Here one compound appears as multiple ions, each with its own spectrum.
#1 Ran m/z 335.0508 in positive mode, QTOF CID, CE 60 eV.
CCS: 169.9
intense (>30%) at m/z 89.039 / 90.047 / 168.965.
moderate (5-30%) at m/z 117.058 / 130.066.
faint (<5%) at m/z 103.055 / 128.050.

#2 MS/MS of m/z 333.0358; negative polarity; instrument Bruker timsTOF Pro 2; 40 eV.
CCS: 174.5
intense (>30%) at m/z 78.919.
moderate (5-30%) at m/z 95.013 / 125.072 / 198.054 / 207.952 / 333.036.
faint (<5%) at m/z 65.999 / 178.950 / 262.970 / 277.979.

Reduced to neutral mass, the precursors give 334.0435 from 335.0508 as [M+H]+, 334.0431 from 333.0358 as [M-H]-.
Deduce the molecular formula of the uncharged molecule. C14H15BrN4O
Annotated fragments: from the [M-H]- precursor, 262.970 C10H6BrN3O-, 198.054 C10H6N4O-, 178.950 C8H4Br-, 95.013 C3HN3O-, 78.919 Br-
Please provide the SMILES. O=C(c1c[nH]nn1)N(Cc1cccc(Br)c1)CC1CC1
Identify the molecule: N-[(3-bromophenyl)methyl]-N-(cyclopropylmethyl)-1H-1,2,3-triazole-4-carboxamide
